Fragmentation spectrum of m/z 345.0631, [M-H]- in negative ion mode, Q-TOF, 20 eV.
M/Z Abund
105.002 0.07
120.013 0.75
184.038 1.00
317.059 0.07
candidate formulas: C13H13F3N4O2S (-2.2 ppm), C8H16F2N6O3S2 (+3.0 ppm), C13H16F2N4OS2 (-8.6 ppm); 114 CHNOPSFCl formulas within 10 ppm
formula: C13H13F3N4O2S
precursor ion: C13H12F3N4O2S-
groups: sulfonamide; benzene ring; trifluoromethyl
smiles: c1(CNS(=O)(=O)C2CC2)cn(-c2ccccc2C(F)(F)F)nn1
